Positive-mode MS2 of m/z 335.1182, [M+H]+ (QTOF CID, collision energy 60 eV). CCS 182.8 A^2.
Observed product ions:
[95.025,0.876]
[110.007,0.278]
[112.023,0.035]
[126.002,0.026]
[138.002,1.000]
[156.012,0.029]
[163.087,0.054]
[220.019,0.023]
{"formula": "C15H18N4O3S", "rdbe": "9", "smiles": "O=C(O)c1csc(CCNC(=O)c2ccn(C3CCCC3)n2)n1"}
